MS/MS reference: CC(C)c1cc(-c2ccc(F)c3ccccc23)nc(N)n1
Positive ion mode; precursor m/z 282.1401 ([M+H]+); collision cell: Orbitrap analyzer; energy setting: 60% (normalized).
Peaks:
* 67.0289  7
* 69.0696  5
* 95.0602  4
* 121.0633  4
* 171.0605  6
* 213.0826  3
* 225.0953  9
* 238.0779  12
* 250.0906  3
* 266.1094  100
* 267.1172  16
* 282.1410  13
